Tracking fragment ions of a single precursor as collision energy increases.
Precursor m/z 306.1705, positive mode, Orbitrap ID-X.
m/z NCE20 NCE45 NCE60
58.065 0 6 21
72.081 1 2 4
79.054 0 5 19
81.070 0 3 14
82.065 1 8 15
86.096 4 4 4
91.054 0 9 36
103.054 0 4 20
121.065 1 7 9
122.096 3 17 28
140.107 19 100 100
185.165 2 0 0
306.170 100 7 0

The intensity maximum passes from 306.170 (C17H24NO4+) at low energy to 140.107 (C8H14NO+) at high energy.
Ion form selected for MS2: [M+H]+. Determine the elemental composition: C17H23NO4. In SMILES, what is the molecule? CN1C2CC(OC(=O)C(CO)c3ccccc3)CC1C(O)C2. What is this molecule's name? anisodamine.
